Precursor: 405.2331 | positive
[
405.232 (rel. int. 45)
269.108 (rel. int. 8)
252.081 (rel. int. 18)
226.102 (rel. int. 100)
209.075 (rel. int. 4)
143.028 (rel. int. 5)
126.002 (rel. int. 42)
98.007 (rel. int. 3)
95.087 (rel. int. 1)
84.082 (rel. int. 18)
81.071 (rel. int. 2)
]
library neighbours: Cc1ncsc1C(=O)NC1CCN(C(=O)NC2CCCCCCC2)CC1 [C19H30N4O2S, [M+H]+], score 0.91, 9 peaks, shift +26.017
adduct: [M+H]+
candidate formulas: C18H31ClF2N6 (-2.1 ppm), C20H34ClF5 (-2.7 ppm), C21H32N4O2S (+3.0 ppm); 74 CHNOPSFCl formulas within 10 ppm
formula: C21H32N4O2S
smiles: Cc1ncsc1C(=O)NC1CCN(C(=O)NC2CCC3CCCCC3C2)CC1
name: N-(decahydronaphthalen-2-yl)-4-(4-methyl-1,3-thiazole-5-amido)piperidine-1-carboxamide
instrument: Bruker timsTOF Pro 2
collision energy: 20/40/60 eV combined
ccs: 203.0
